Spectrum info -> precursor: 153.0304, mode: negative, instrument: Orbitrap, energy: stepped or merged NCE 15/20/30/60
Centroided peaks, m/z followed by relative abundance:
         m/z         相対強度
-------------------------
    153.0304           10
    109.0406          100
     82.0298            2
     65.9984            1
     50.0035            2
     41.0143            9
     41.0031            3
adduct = [M-H]-
formula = C6H6N2O3
rdbe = 5
groups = carboxylic acid
smiles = Cc1cc(=O)c(C(=O)O)n[nH]1
